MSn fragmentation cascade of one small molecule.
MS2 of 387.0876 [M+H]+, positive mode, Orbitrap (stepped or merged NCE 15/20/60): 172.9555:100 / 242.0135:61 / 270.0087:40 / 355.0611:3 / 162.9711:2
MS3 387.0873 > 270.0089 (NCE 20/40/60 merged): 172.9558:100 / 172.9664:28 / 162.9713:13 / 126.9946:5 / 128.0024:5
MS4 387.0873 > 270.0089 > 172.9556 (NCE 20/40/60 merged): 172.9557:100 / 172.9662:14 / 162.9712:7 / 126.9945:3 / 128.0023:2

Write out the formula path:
C17H21Cl2N2O4+ -(C5H11NO2)-> C12H10Cl2NO2+ -(C5H7NO)-> C7H3Cl2O+
- Which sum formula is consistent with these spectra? C17H20Cl2N2O4
- Inferred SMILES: COC(=O)C(C)CNC(=O)C1CCCN1C(=O)c1cc(Cl)cc(Cl)c1
